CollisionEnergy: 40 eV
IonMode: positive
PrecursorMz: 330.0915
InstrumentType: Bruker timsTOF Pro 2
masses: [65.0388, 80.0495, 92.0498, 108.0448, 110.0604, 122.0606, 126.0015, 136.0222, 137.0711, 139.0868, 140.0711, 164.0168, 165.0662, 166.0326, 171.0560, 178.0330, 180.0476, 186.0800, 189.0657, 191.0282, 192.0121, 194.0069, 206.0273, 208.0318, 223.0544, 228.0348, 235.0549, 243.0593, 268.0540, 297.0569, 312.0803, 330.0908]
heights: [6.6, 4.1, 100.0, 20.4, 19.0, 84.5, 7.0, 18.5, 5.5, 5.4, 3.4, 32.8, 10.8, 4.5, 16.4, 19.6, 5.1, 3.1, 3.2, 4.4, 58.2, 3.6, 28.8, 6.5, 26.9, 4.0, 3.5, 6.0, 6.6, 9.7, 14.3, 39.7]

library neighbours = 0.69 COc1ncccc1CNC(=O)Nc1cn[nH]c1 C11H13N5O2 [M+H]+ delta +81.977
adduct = [M+H]+
formula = C16H15N3O3S
rdbe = 11
name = N-[(4-methoxypyridin-3-yl)methyl]-5-(2-methyl-1,3-thiazol-4-yl)furan-3-carboxamide
smiles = COc1ccncc1CNC(=O)c1coc(-c2csc(C)n2)c1
